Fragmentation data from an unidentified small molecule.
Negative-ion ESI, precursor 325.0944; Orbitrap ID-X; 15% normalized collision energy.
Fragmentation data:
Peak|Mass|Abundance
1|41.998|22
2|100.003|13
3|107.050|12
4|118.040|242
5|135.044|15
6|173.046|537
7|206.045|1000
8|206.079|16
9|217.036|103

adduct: [M-H]-
formula: C16H14N4O4
smiles: O=C(NC(C(=O)O)n1nnc2ccccc21)OCc1ccccc1
